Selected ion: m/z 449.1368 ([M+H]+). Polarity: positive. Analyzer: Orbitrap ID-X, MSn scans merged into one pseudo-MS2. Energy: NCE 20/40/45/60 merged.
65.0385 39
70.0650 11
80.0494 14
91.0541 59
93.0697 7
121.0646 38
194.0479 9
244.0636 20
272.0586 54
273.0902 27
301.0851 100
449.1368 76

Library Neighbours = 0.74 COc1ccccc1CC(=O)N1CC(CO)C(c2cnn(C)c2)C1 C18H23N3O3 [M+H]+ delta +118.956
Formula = C24H21ClN4O3
Smiles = Clc1ccccc1-c1cc2nc3c(c(=O)n2[nH]1)CCN(C(=O)Cc1ccccc1OC)C3
